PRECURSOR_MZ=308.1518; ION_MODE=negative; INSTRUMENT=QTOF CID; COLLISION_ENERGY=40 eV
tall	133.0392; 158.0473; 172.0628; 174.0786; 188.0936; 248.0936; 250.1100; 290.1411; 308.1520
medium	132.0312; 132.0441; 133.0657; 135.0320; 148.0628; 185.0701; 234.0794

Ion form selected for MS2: [M-H]-. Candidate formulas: C17H19N5O (+0.4 ppm), C9H21ClFN9 (-0.6 ppm), C14H25F2NO2S (+5.4 ppm); 21 CHNOPSFCl formulas within 10 ppm. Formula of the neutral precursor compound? C17H19N5O. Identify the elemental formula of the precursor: C17H18N5O-. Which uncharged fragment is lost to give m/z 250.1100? C3H6O. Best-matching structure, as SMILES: Cc1ccccc1C1CN(c2ncnc3[nH]ncc23)C(C)CO1.
